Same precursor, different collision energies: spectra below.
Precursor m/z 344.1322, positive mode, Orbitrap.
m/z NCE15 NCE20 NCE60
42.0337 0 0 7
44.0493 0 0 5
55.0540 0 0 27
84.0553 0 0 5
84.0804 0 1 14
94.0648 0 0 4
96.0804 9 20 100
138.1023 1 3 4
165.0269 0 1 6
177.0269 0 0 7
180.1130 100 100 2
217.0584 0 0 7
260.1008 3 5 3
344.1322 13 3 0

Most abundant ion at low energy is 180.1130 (C9H14N3O+); at high energy it is 96.0804 (C6H10N+).
adduct: [M+H]+
formula: C14H16F3N5O2
smiles: Cc1nc(CN2CCC(Oc3nccc(C(F)(F)F)n3)CC2)no1
